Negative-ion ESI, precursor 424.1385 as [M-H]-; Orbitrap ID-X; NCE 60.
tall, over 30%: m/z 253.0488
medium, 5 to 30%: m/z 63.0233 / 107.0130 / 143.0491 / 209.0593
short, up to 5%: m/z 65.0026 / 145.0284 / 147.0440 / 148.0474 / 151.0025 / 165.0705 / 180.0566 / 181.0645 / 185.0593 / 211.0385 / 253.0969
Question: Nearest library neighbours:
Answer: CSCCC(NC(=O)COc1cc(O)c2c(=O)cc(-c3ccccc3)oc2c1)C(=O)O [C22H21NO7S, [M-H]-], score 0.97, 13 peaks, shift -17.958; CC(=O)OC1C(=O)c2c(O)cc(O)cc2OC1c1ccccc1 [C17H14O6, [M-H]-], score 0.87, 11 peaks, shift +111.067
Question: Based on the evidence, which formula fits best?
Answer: C23H23NO7
Question: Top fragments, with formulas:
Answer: 253.0488 C15H9O4-; 209.0593 C14H9O2-; 63.0233 C5H3-
Question: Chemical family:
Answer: Flavones
Question: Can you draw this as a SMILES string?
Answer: CC(C)CC(NC(=O)COc1cc(O)c2c(=O)cc(-c3ccccc3)oc2c1)C(=O)O
